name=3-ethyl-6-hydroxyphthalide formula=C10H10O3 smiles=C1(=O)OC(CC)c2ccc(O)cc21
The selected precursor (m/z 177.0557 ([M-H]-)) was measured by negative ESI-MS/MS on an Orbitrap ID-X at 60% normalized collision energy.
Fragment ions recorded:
(132.058, 100) "C9H8O-";(133.066, 59) "C9H9O-";(131.050, 57) "C9H7O-";(117.034, 14) "C8H5O-";(130.042, 12) "C9H6O-";(95.050, 12) "C6H7O-";(91.055, 9) "C7H7-";(93.034, 9) "C6H5O-";(123.045, 7) "C7H7O2-";(41.003, 6) "C2HO-";(105.071, 5) "C8H9-";(106.042, 5) "C7H6O-"
